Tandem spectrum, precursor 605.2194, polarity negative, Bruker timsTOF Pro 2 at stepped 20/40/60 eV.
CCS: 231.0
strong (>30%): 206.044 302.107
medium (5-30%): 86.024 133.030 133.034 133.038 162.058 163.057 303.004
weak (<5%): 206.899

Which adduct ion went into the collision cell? [2M-H]-. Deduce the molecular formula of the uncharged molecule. C13H21NO5S. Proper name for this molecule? (2R)-1-[3-(cyclopentanesulfonyl)propanoyl]pyrrolidine-2-carboxylic acid. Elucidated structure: C1(S(=O)(=O)CCC(=O)N2CCCC2C(=O)O)CCCC1.
